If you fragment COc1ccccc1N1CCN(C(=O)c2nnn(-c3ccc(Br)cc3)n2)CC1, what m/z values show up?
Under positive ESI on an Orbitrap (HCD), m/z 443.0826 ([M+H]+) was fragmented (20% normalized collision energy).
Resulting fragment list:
above 30% of base peak: [189.102 [C11H13N2O+], 219.113 [C12H15N2O2+], 244.108]
5-30%: [190.110, 191.118 [C11H15N2O+], 193.133 [C11H17N2O+], 216.113, 443.083 [C19H20BrN6O2+]]
below 5%: [187.086 [C11H11N2O+], 232.121, 245.116, 415.077]
